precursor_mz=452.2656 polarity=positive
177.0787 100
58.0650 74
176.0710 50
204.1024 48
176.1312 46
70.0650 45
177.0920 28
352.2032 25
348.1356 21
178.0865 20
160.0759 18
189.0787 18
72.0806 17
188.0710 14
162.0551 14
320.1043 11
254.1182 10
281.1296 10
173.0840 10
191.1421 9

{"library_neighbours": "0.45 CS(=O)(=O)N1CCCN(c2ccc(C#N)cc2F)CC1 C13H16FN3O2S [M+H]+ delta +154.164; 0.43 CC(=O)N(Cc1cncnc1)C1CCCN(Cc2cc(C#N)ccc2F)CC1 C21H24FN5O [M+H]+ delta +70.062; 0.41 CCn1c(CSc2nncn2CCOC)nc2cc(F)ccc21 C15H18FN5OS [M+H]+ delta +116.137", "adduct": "[M+H]+", "candidate_formulas": "C25H33N5O3 (0.0 ppm), C19H38ClF4N3O2 (-1.2 ppm), C19H39Cl2N7O (-2.2 ppm); 36 CHNOPSFCl formulas within 5 ppm", "formula": "C25H33N5O3", "smiles": "C1CN(c2ccc(C3=NN(C(=O)NC)C(C)Cc4cc(OC)c(OC)cc43)cc2)CCN1C", "name": "(rac)-BAY1238097", "instrument": "Orbitrap ID-X", "collision_energy": "60% (normalized)"}
